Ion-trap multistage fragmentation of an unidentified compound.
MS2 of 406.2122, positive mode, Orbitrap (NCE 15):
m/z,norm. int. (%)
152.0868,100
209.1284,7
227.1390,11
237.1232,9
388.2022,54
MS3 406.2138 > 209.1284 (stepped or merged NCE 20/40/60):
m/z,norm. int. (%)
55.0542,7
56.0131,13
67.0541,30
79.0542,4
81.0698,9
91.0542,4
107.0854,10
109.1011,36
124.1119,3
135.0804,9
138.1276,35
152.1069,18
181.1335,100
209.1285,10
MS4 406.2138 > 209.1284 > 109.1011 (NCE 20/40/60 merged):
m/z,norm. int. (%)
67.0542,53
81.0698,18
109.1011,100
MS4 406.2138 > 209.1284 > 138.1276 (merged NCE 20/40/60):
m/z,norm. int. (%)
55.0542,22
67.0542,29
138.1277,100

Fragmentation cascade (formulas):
C21H29FN3O4+ -(C10H12FNO2)-> C11H17N2O2+ -(C3H4N2O2)-> C8H13+
C21H29FN3O4+ -(C10H12FNO2)-> C11H17N2O2+ -(C2HNO2)-> C9H16N+
ADDUCT: [M+H]+
FORMULA: C21H28FN3O4
SMILES: CC1CC(C)CC2(C1)NC(=O)N(CC(=O)NC(C)C(O)c1ccc(F)cc1)C2=O
